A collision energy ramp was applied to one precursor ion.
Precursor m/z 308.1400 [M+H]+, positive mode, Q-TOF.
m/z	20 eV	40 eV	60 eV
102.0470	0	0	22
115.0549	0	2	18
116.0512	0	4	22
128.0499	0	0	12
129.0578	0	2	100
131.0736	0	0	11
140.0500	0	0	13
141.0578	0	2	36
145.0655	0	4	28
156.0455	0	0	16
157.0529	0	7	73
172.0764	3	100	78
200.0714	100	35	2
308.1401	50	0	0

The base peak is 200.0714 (C12H10NO2+) when the collision energy is low and 129.0578 (C9H7N+) when it is high.
fragments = 200.0714 C12H10NO2+; 172.0764 C11H10NO+; 157.0529 C10H7NO+; 156.0455 C10H6NO+; 141.0578 C10H7N+; 140.0500 C10H6N+; 131.0736 C9H9N+; 129.0578 C9H7N+
formula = C18H17N3O2
smiles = COc1ccc2cc(C(=O)NCc3ccccn3)c(C)nc2c1
